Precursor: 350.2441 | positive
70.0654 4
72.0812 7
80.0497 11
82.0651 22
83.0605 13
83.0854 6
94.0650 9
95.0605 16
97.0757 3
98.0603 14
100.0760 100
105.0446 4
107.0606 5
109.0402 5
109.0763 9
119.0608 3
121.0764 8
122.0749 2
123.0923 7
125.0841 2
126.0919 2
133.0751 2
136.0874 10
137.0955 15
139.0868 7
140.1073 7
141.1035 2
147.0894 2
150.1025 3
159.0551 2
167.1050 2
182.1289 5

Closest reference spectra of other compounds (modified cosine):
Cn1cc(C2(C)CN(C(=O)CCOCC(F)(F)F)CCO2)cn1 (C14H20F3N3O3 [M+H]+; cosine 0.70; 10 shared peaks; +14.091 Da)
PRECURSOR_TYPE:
[M+H]+
Uncharged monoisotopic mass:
349.2365
Formulas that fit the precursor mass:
C19H31N3O3 (+0.8 ppm), C13H32N7O2P (+3.8 ppm), C17H28FN7 (-6.3 ppm), C19H31F4N (-7.0 ppm); 17 CHNOPSFCl formulas within 10 ppm
Composition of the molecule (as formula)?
C19H31N3O3
Fragment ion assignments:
100.0760 C5H10NO+; 95.0605 C5H7N2+; 82.0651 C5H8N+
Structure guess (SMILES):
CCC(OC1CCCCC1)C(=O)N1CCOC(C)(c2cnn(C)c2)C1
Instrument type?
Bruker timsTOF Pro 2
Collision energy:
60 eV
Collision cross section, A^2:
187.9
